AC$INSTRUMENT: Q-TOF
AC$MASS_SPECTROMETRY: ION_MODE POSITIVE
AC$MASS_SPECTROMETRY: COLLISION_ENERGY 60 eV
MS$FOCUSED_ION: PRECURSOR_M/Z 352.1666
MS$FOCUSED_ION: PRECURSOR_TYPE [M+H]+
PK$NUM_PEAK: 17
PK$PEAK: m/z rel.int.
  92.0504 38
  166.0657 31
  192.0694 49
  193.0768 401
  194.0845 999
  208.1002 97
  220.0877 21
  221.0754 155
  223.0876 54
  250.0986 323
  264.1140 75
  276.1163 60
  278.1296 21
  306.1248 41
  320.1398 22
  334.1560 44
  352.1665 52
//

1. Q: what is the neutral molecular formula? C20H21N3O3
2. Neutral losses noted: H2O (water) to 334.1560
3. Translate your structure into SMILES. N1(C(=O)c2ccc(-n3cnc4ccccc43)cc2)CCCC(O)(CO)C1
